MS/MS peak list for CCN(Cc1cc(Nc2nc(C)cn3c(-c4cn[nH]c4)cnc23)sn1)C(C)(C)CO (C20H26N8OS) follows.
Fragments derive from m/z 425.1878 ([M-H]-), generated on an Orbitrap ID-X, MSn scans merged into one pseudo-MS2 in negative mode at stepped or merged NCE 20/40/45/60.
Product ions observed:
57.9751/29; 65.0140/113; 81.9752/41; 268.0523/73; 309.0789/423; 310.0867/25; 323.0818/124; 337.0972/121; 351.1128/25; 353.1286/104; 425.1860/999
